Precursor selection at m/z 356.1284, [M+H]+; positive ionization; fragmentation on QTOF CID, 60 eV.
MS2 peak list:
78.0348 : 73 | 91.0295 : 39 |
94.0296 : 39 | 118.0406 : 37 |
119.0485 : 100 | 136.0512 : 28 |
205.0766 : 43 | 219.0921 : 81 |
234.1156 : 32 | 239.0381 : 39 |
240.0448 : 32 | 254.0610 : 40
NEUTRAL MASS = 355.1200
PRECURSOR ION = C18H19ClN5O+
FRAGMENTS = 239.0381 C14H8ClN2+; 91.0295 C5H3N2+; 78.0348 C5H4N+
FORMULA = C18H18ClN5O
RDBE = 12
GROUPS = amide; benzene ring; pyridine; aryl chloride
SMILES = CCc1ccc(Cl)c(CC)c1NC(=O)c1ccnc(-n2cncn2)c1
